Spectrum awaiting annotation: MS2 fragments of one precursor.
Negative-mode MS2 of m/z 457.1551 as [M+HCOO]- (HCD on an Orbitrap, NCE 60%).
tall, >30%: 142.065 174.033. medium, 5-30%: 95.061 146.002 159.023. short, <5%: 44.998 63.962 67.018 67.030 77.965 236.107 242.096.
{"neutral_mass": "412.1569", "precursor_ion": "C22H25N4O5S-", "fragments": "95.061 C5H7N2-; 77.965 NO2S-; 63.962 O2S-", "formula": "C21H24N4O3S", "rdbe": "12", "groups": "amide; sulfonamide; benzene ring; piperidine; imidazole", "name": "1-[(1-ETHYL-1H-IMIDAZOL-4-YL)SULFONYL]-N-(NAPHTHALEN-1-YL)PIPERIDINE-4-CARBOXAMIDE", "smiles": "CCn1cnc(S(=O)(=O)N2CCC(C(=O)Nc3cccc4ccccc34)CC2)c1"}
